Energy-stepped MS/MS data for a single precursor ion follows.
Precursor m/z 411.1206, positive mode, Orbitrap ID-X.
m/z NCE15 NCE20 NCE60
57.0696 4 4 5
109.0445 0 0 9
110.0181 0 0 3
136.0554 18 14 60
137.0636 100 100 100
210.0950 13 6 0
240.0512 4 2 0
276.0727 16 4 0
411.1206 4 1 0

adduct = [M+H]+
formula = C19H23FN2O3S2
smiles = c1cc(CCNC(=O)C(C)(C)C)sc1S(=O)(=O)N1CCc2cc(F)ccc21
